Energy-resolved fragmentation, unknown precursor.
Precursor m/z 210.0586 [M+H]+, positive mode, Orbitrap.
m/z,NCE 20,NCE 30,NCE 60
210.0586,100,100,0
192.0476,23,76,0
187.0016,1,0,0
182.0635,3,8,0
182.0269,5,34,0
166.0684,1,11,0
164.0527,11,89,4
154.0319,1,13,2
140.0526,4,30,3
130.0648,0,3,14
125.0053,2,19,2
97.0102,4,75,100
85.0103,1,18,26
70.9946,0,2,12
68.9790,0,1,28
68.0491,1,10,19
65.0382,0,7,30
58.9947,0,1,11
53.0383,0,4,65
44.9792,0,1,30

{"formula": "C10H11NO2S", "smiles": "O=C(O)c1sc(C2CC2)nc1C1CC1"}
